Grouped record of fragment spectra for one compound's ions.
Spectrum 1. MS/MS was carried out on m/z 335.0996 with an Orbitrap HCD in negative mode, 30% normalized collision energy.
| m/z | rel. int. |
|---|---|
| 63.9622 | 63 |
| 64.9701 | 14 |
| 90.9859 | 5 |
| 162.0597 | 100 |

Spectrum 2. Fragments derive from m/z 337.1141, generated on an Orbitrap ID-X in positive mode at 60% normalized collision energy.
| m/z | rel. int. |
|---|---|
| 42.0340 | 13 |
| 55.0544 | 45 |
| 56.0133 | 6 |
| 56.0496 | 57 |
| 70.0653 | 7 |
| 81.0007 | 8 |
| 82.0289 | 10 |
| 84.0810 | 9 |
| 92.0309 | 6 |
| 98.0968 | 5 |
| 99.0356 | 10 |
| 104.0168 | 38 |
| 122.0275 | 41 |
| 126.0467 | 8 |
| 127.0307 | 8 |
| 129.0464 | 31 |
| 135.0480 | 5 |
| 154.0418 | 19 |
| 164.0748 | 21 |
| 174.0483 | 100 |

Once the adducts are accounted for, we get 336.1069 from 335.0996 as [M-H]-; 336.1068 from 337.1141 as [M+H]+.
FORMULA: C12H18F2N4O3S
FRAGMENTS: from the [M-H]- precursor, 162.0597 C6H12NO2S-, 90.9859 C2H3O2S-, 64.9701 HO2S-, 63.9622 O2S-
SMILES: CC1CCN(C(=O)Nc2cnn(CC(F)F)c2)CCS1(=O)=O
NAME: N-[1-(2,2-difluoroethyl)-1H-pyrazol-4-yl]-7-methyl-1,1-dioxo-1lambda6,4-thiazepane-4-carboxamide
